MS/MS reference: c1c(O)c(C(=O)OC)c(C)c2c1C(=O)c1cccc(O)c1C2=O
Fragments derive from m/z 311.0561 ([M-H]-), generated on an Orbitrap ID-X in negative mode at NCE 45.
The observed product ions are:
intense, 30-100% | 224.047	253.050	279.029	311.055
moderate, 5-30% | 223.040	237.055	251.034	255.029	265.050	282.052	283.060
faint, 0-5% | 281.044
